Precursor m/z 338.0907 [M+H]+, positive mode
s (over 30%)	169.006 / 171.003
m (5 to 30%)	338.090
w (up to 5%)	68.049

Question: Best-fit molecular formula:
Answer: C15H16ClN3O4
Question: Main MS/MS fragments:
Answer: 169.006 C8H6ClO2+
Question: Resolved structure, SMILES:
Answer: Clc1ccc(OC)c(C(=O)N2CC(O)CC2c2nc(C)no2)c1
Question: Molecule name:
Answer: (3R,5R)-1-(5-chloro-2-methoxybenzoyl)-5-(3-methyl-1,2,4-oxadiazol-5-yl)pyrrolidin-3-ol
Question: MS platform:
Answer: Bruker timsTOF Pro 2
Question: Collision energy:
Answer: 20 eV
Question: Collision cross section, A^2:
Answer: 174.8
